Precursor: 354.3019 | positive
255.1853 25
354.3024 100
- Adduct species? [M]+
- Elemental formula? C24H38N2+
- Major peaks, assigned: 255.1853 C17H23N2+
- Present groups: pyridine
- Can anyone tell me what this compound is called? 1,1'-diheptyl-4,4'-bipyridinium
- Write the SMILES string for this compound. CCCCCCC[n+]1ccc(-c2cc[n+](CCCCCCC)cc2)cc1
- Instrument: Orbitrap ID-X
- CE: 20% (normalized)
